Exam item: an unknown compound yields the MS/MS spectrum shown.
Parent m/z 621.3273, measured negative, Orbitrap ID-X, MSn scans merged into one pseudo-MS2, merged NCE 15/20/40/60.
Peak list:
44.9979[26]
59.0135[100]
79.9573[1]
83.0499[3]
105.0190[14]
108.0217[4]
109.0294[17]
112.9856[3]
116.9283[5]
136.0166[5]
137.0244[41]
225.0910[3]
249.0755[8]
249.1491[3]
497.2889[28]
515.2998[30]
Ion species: [M+HCOO]-
What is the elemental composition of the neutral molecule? C32H48O9
Which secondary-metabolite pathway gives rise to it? Terpenoids > Steroids > Cardenolides
Proposed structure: COC1CC(OC2CCC3(C)C(CCC4C3CCC3(C)C(C5=CC(=O)OC5)C(OC(C)=O)CC43O)C2)OC(C)C1O
